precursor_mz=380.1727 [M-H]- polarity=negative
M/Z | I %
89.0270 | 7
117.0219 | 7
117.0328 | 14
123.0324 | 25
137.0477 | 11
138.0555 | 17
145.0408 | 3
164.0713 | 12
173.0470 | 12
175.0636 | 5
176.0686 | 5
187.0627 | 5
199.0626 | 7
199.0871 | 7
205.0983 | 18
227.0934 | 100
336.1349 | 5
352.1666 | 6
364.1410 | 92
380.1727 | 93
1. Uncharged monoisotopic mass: 381.1801
2. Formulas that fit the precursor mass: C20H23N5O3 (-0.3 ppm), C17H29F2NO4S (+3.8 ppm), C20H26ClF2N3 (+4.3 ppm), C18H28N3O4P (-4.6 ppm), C12H27F4N5O2S (-5.7 ppm); 62 CHNOPSFCl formulas within 10 ppm
3. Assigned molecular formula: C20H23N5O3
4. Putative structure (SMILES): COc1cc(NC2CCN(C(=O)c3ccc4[nH]nnc4c3)CC2)cc(OC)c1
5. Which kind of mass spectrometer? Bruker timsTOF Pro 2
6. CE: 40 eV
7. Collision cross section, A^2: 218.5
